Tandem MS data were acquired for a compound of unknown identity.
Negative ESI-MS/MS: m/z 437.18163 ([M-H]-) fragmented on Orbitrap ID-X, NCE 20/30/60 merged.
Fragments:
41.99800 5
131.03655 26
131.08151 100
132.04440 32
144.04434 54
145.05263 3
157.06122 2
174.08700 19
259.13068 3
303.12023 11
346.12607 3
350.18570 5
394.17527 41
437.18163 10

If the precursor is [M-H]-, then M = 437.18163 + 1.0073 = 438.1889 Da.
A 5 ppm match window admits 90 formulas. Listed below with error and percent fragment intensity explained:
C18H26F4N4O4 -0.3 ppm, 100%
C16H23FN10O4 +0.3 ppm, 100%
C17H27N8O4P -0.9 ppm, 100%
C23H26N4O5 -3.2 ppm, 100%
Rather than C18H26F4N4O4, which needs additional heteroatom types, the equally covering C23H26N4O5 is selected (-3.2 ppm, RDBE 13).
Fragment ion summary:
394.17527 C22H24N3O4-, loss of isocyanic acid (CHNO)
303.12023 C15H17N3O4-, loss of C8H8NO
174.08700 C6H12N3O3-, loss of C17H13NO2
132.04440 C8H6NO-, loss of C15H19N3O4
131.08151 C5H11N2O2-, loss of C18H14N2O3
Product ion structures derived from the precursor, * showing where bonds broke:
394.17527 *NCCCC(NC(=O)Cn1ccc2ccc(OCc3ccccc3)cc21)C(=O)O
303.12023 *NCCCC(NC(=O)Cn1ccc2ccc(O*)cc21)C(=O)O
174.08700 *NC(CCCNC(N)=O)C(=O)O
132.04440 *Oc1ccc2ccn(*)c2c1
Best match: EiM08-12174 (C23H26N4O5), SMILES NC(=O)NCCCC(NC(=O)Cn1ccc2ccc(OCc3ccccc3)cc21)C(=O)O
So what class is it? Organic acids and derivatives > Carboxylic acids and derivatives > Amino acids, peptides, and analogues
